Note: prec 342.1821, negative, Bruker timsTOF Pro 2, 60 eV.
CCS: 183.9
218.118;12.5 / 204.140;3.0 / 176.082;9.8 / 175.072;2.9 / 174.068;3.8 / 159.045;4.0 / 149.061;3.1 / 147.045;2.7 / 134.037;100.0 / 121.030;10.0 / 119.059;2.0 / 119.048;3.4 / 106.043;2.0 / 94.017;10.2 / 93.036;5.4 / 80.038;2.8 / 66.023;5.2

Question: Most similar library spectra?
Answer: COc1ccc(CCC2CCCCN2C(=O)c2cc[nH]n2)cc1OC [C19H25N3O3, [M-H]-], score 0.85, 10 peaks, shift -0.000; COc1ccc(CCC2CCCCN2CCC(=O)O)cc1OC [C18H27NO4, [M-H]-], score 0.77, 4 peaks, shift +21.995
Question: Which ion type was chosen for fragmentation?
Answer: [M-H]-
Question: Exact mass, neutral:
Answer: 343.1896
Question: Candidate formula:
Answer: C19H25N3O3
Question: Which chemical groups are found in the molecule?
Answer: amide; methoxy; benzene ring; piperidine; imidazole
Question: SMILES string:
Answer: COc1ccc(CCC2CCCCN2C(=O)c2cnc[nH]2)cc1OC
